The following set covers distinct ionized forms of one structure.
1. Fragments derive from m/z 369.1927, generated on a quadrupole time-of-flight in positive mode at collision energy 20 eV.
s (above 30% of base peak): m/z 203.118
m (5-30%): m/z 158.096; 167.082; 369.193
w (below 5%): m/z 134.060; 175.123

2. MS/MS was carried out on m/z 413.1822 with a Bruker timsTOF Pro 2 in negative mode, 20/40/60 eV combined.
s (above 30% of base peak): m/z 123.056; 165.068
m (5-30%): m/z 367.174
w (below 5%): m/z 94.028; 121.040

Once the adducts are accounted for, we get 368.1854 from 369.1927 as [M+H]+; 368.1840 from 413.1822 as [M+HCOO]-.
{"formula": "C20H24N4O3", "fragments": "from the [M+HCOO]- precursor, 367.174 C20H23N4O3-, 165.068 C8H9N2O2-, 123.056 C6H7N2O-, 121.040 C6H5N2O-, 94.028 C5H4NO-", "smiles": "CC(=O)NCc1cc(OC2CCN(C(C(N)=O)c3ccccc3)C2)ccn1"}
